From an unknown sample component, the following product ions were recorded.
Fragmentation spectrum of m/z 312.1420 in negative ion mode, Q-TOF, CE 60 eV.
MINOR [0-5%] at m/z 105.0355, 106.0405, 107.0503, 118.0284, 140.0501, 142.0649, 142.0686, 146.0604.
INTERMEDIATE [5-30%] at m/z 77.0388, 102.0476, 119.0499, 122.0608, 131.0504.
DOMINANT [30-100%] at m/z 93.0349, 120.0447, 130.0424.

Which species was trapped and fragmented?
[M-H]-
What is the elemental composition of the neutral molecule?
C16H21F2NO3
Write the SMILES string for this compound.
FC1(F)CCCC(C(=O)NC(CO)Cc2ccc(O)cc2)C1
